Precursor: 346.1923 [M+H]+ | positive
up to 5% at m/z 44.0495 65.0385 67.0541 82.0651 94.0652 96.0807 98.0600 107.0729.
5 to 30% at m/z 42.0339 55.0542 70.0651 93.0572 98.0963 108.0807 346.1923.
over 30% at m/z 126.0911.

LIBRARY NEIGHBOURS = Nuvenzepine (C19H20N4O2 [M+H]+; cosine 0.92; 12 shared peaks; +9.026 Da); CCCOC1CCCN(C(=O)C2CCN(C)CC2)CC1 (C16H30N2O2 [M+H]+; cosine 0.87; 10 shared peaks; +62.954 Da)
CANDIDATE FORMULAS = C19H24FN3O2 (-0.7 ppm), C10H26F2N7O2P (-1.0 ppm), C12H21F2N9O (+3.8 ppm), C14H27N5O3S (+4.5 ppm); 18 CHNOPSFCl formulas within 5 ppm
FORMULA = C19H24FN3O2
FRAGMENTS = 126.0911 C7H12NO+; 98.0963 C6H12N+; 55.0542 C4H7+
SMILES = CN1CCC(C(=O)N2CCCC(c3nc4ccc(F)cc4o3)C2)CC1
INSTRUMENT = Orbitrap ID-X, MSn scans merged into one pseudo-MS2
COLLISION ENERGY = merged NCE 20/30/40/60
